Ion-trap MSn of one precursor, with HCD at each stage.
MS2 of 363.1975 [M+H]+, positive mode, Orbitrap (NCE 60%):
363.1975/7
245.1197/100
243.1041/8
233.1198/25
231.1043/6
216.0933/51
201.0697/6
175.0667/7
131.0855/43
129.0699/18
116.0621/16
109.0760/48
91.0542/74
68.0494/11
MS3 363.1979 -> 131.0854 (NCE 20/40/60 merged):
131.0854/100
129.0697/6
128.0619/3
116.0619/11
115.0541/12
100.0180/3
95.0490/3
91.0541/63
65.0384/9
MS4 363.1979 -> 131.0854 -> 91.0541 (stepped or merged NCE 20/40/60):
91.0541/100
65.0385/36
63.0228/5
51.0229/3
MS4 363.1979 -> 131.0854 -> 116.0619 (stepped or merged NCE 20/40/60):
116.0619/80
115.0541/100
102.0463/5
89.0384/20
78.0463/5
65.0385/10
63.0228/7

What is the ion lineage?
C22H24FN4+ -(C12H13FN4)-> C10H11+ -(C3H4)-> C7H7+
C22H24FN4+ -(C12H13FN4)-> C10H11+ -(CH3)-> C9H8+
formula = C22H23FN4
class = Organoheterocyclic compounds > Tetrahydroisoquinolines
smiles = Cc1nc(Nc2ccc(F)cc2)nc(N2CCc3ccccc3C2C)c1C
name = Revaprazan
